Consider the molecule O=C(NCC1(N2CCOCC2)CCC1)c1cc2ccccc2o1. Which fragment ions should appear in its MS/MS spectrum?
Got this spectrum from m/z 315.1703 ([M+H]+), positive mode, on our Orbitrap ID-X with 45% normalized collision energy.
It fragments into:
Peak m/z,norm. int. %
228.1018,6
162.0548,13
154.1225,4
145.0282,100
126.0912,3
119.0490,3
88.0756,11
67.0541,4
